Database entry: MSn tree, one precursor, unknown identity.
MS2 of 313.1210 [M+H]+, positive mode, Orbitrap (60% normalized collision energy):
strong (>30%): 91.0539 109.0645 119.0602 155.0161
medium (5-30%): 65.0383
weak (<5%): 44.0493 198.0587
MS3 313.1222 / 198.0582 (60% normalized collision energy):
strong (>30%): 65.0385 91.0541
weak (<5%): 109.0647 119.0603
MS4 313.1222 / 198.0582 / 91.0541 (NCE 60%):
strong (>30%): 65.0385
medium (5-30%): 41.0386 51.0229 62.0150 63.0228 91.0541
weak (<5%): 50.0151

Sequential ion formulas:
C14H21N2O4S+, minus C5H9NO2 gives C9H12NO2S+, minus C2H5NO2S gives C7H7+
Formula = C14H20N2O4S
Smiles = Cc1ccc(S(=O)(=O)N(C)CC(=O)N2CCOCC2)cc1
